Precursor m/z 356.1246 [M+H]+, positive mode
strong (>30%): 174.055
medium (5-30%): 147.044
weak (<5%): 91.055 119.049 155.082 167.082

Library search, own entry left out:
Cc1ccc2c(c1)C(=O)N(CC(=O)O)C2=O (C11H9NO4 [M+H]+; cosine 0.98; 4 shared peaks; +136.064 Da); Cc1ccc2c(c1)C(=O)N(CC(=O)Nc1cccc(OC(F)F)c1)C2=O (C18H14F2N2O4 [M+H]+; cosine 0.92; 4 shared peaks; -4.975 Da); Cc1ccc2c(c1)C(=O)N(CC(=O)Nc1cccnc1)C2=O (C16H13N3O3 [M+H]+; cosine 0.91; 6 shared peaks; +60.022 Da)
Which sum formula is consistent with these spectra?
C18H17N3O5
Deduced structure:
Cc1ccc2c(c1)C(=O)N(CC(=O)N1CC3C(=O)N(C)C(=O)C3C1)C2=O
MS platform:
Bruker timsTOF Pro 2
Energy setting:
40 eV
Collision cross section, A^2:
183.8
